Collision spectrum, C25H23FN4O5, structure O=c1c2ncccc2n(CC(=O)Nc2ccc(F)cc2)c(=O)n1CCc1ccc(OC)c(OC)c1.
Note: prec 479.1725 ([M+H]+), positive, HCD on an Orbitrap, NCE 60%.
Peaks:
strong (>30%): 165.091 [C10H13O2+] 150.068
medium (5-30%): 105.070 [C8H9+] 133.065 [C9H9O+] 134.073 135.044 [C8H7O2+] 135.080 [C9H11O+] 79.054 [C6H7+]
